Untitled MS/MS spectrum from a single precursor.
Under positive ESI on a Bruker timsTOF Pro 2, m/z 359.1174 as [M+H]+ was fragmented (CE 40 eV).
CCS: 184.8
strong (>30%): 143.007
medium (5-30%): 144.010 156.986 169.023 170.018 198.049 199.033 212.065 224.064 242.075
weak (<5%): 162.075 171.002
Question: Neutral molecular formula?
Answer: C16H20ClFN2O4
Question: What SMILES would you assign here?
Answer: COC(=O)CNC(=O)C(C)NC1CCOC1c1ccc(Cl)c(F)c1
